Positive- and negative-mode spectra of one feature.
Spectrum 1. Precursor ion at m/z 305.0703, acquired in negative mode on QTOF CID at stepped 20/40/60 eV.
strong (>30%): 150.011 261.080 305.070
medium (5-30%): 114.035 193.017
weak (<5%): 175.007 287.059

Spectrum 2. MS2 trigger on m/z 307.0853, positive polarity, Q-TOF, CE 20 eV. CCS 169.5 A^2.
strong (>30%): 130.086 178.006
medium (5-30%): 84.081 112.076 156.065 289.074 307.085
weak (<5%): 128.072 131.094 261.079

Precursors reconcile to 306.0776 from 305.0703 as [M-H]-, 306.0780 from 307.0853 as [M+H]+.
{"formula": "C15H15ClN2O3", "fragments": "from the [M-H]- precursor, 287.059 C15H12ClN2O2-; 261.080 C14H14ClN2O-; 193.017 C9H6ClN2O-; 150.011 C8H5ClN-; 114.035 C8H4N-", "smiles": "O=C(O)C1CCCN(C(=O)c2cc3cc(Cl)ccc3[nH]2)C1"}
